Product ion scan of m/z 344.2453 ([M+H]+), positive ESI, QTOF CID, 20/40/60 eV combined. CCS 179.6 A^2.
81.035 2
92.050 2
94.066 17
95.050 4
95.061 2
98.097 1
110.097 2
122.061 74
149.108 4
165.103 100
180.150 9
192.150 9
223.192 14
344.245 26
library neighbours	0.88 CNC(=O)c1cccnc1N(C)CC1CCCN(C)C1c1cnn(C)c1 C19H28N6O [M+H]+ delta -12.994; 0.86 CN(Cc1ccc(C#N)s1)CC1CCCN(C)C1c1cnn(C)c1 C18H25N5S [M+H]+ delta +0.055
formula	C19H29N5O
smiles	Cc1ccc(O)c(CN(C)CC2CCCN(C)C2c2ccnn2C)n1
